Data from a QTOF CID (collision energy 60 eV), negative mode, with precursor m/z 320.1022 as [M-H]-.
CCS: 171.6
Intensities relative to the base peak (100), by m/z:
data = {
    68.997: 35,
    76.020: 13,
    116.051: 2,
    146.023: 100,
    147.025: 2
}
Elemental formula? C16H14F3N3O. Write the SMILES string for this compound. FC(F)(F)c1ccc(C(=O)NC2Cc3ccccc3C2N)cn1.
